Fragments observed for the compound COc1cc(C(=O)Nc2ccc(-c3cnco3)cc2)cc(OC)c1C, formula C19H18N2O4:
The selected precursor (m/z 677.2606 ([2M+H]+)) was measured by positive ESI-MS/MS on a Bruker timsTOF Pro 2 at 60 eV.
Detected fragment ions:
179.0708 100 C10H11O3+; 339.1332 80 C19H19N2O4+; 153.0922 52 C9H13O2+; 187.0535 8; 153.1002 7; 77.0386 6 C6H5+; 91.0547 5 C7H7+; 144.0453 4 C9H6NO+; 151.0744 4 C9H11O2+; 187.0493 4 C10H7N2O2+; 311.1392 2 C18H19N2O3+
CCS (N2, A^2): 285.5
